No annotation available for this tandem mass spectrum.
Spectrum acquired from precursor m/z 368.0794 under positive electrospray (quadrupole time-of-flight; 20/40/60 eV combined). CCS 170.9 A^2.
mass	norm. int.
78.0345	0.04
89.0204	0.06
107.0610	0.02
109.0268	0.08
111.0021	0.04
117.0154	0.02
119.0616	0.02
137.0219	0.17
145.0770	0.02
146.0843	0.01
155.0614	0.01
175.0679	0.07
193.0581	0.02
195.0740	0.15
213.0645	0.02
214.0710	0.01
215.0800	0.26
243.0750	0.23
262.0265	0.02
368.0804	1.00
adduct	[M+H]+
formula	C15H12F3N5OS
smiles	FC(F)(F)C1(c2nc(-c3ccsn3)no2)CCN(c2ccccn2)C1
